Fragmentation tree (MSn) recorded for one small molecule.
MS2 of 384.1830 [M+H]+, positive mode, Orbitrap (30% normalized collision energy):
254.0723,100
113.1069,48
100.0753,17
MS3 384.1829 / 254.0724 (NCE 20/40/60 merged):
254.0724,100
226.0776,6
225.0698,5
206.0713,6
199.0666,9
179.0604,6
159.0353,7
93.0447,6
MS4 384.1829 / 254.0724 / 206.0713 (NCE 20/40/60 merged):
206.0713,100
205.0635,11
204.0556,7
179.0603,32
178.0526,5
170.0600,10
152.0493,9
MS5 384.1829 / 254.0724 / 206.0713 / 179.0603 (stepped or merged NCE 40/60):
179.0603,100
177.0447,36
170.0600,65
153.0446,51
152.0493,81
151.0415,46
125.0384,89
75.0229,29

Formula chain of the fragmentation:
C20H23FN5O2+, minus C6H14N2O gives C14H9FN3O+, minus CHFO gives C13H8N3+, minus CHN gives C12H7N2+
Elemental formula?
C20H22FN5O2
Compound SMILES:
c1(-n2cccc2)c(C(=O)N(C)CCCC(=O)NC)cnn1-c1ccccc1F
